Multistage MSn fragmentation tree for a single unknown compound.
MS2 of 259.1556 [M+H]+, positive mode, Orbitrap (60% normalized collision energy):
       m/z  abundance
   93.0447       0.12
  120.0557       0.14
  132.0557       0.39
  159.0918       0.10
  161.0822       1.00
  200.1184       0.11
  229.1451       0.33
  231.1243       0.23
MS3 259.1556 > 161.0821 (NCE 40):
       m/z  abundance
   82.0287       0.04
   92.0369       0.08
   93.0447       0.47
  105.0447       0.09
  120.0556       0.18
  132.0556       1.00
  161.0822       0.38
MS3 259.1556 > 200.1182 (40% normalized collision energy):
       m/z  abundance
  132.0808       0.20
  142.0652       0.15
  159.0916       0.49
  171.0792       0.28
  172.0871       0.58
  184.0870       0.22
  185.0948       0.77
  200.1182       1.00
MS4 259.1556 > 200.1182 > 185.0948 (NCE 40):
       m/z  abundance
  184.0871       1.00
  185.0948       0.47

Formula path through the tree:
C14H19N4O+ -(C6H10O)-> C8H9N4+
C14H19N4O+ -(C2H5NO)-> C12H14N3+ -(CH3)-> C11H11N3+
So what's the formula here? C14H18N4O
Report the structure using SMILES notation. Cc1nc(N2CCC3(CCO3)CC2)c2cc[nH]c2n1
